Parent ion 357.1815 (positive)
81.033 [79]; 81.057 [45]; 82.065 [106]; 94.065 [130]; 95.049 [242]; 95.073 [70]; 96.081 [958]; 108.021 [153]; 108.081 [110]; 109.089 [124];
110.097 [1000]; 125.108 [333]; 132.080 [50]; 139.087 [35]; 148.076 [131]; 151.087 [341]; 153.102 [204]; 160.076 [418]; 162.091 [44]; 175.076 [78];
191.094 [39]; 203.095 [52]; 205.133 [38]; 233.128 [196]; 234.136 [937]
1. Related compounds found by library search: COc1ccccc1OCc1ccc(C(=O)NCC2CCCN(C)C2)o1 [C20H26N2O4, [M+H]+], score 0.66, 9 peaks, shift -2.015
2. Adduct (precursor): [M+H]+
3. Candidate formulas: C20H24N2O4 (+1.7 ppm), C10H22F6N6O (-4.8 ppm), C13H29N2O7P (+8.4 ppm); 61 CHNOPSFCl formulas within 10 ppm
4. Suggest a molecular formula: C20H24N2O4
5. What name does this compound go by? rac-(3aR,6aR)-5-{5-[(2-methoxyphenoxy)methyl]furan-2-carbonyl}-1-methyl-octahydropyrrolo[3,4-b]pyrrole
6. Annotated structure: O=C(c1ccc(COc2ccccc2OC)o1)N1CC2CCN(C)C2C1
7. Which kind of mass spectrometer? Bruker timsTOF Pro 2
8. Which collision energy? 40 eV
9. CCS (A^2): 179.5
